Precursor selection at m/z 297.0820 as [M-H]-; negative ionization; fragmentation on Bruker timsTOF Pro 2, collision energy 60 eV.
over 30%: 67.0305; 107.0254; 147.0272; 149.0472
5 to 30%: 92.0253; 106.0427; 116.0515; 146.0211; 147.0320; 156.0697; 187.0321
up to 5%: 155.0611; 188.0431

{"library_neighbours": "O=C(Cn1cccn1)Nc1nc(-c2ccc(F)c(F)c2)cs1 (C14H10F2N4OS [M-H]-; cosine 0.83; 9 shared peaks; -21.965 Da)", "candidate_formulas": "C15H14N4OS (+1.5 ppm), C12H20F2O2S2 (+6.7 ppm), C17H12F2N2O (-8.4 ppm); 45 CHNOPSFCl formulas within 10 ppm", "formula": "C15H14N4OS", "fragments": "188.0431 C10H8N2S-, 187.0321 C10H7N2S-, 107.0254 C5H3N2O-, 106.0427 C5H4N3-, 67.0305 C3H3N2-", "groups": "amide, benzene ring, pyrazole, thiazole", "smiles": "Cc1ccc(-c2csc(NC(=O)Cn3cccn3)n2)cc1"}
